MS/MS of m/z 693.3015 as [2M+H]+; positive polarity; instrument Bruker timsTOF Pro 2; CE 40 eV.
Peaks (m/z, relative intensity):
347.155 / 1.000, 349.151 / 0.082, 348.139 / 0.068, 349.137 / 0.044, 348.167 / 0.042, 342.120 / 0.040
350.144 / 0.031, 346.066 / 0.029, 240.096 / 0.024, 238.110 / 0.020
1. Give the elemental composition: C17H22N4O2S
